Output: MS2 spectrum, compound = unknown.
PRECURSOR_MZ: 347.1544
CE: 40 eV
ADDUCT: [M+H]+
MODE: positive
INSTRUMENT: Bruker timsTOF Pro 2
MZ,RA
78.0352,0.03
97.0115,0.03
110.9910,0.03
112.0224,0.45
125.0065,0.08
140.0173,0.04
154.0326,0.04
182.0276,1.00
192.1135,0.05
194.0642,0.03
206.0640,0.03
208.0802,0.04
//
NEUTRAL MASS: 346.1463
FORMULA: C17H22N4O2S
GROUPS: amide, piperidine, thiophene, pyrazole
NAME: N-({5-[3-(4-methyl-1H-pyrazol-1-yl)piperidine-1-carbonyl]thiophen-2-yl}methyl)acetamide
SMILES: CC(=O)NCc1ccc(C(=O)N2CCCC(n3cc(C)cn3)C2)s1
